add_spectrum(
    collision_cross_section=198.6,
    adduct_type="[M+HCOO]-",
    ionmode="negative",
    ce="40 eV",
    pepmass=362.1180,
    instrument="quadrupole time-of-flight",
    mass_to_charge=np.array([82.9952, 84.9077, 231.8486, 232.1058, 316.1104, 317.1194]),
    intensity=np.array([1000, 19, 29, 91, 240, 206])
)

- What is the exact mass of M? 317.1198
- For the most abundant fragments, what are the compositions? 317.1194 C16H19N3O2S-, 316.1104 C16H18N3O2S-, 82.9952 C4H3S-
- Suggest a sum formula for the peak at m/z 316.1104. C16H18N3O2S-
- From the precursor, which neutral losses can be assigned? CH2O2 (formic acid from the adduct) to 316.1104
- Candidate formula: C16H19N3O2S
- Number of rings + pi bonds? 9
- Please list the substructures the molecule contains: amide, piperidine, thiophene
- Structure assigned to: N-[1-(1-methyl-1H-pyrrole-3-carbonyl)piperidin-4-yl]thiophene-3-carboxamide
- Output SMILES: Cn1ccc(C(=O)N2CCC(NC(=O)c3ccsc3)CC2)c1
